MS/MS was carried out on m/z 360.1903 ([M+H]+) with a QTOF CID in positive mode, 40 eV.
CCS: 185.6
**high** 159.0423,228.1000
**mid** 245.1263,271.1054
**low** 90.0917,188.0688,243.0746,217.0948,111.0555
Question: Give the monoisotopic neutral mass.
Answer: 359.1821
Question: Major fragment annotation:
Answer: 271.1054 C13H14F3N2O+; 245.1263 C12H16F3N2+; 228.1000 C12H13F3N+; 159.0423 C8H6F3+
Question: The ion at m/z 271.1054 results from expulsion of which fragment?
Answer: C4H11NO
Question: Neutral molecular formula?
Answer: C17H24F3N3O2
Question: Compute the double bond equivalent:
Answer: 6
Question: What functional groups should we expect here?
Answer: alcohol; tertiary amine; urea; benzene ring; pyrrolidine; trifluoromethyl
Question: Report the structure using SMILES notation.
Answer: CCC(CO)NC(=O)NC1CCN(Cc2ccc(C(F)(F)F)cc2)C1
